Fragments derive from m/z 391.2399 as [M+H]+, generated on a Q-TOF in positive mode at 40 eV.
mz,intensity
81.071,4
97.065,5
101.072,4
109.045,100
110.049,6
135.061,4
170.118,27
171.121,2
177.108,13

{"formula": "C22H31FN2O3", "name": "N-[cyclopentyl(4-fluorophenyl)methyl]-2-{1,9-dioxa-4-azaspiro[5.5]undecan-4-yl}acetamide", "smiles": "C1CC2(CCO1)CN(CC(=O)NC(c1ccc(F)cc1)C1CCCC1)CCO2"}
